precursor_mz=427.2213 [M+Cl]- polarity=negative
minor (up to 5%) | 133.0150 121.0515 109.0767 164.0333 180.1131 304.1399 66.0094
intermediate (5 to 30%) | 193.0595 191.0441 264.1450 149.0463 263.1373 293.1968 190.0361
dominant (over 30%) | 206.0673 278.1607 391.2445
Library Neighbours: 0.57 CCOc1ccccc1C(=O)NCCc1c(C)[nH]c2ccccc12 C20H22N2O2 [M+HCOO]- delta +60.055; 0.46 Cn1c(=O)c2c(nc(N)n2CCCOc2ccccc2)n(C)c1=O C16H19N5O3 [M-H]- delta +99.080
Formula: C19H32N6O3
Fragments: 391.2445 C19H31N6O3-; 278.1607 C13H20N5O2-; 206.0673 C8H8N5O2-
Neutral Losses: ClH (hydrogen chloride) to 391.2445
Rdbe: 7
Smiles: CC(C)CCNC(=O)Cn1c(NCCC(C)C)nc2c1c(=O)n(C)c(=O)n2C
Instrument: Orbitrap ID-X, MSn scans merged into one pseudo-MS2
Collision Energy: merged NCE 15/20/40/60
